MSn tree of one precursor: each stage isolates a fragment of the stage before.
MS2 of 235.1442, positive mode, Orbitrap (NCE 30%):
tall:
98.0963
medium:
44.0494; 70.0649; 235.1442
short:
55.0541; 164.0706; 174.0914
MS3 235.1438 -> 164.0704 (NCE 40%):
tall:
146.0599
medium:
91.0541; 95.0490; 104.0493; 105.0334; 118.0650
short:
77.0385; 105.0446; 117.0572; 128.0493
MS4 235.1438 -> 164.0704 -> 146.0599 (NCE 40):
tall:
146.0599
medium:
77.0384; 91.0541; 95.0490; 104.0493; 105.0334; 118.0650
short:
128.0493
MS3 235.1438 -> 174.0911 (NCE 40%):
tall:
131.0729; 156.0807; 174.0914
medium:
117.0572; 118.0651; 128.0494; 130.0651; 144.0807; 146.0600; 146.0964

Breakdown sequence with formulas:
C13H19N2O2+ -(C4H9N)-> C9H10NO2+ -(H2O)-> C9H8NO+
C13H19N2O2+ -(C2H7NO)-> C11H12NO+
Q: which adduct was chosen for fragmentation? [M+H]+. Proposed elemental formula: C13H18N2O2. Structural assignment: CN1CCC(Nc2ccccc2C(=O)O)CC1.
